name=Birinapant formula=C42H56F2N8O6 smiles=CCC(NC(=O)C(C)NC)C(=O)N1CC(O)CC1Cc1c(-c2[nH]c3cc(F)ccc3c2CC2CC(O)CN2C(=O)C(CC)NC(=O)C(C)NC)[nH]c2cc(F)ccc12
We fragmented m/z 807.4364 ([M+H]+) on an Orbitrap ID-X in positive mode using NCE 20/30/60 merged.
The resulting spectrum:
637.330=0.14
467.226=0.37
382.173=0.19
297.120=0.19
143.118=0.17
86.060=1.00
68.049=0.27
58.065=0.90
